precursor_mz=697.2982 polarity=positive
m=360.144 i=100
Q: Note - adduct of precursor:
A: [2M+Na]+
Q: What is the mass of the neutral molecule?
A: 337.1539
Q: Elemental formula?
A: C18H19N5O2
Q: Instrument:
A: Bruker timsTOF Pro 2
Q: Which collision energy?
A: stepped 20/40/60 eV
Q: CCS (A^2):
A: 259.3
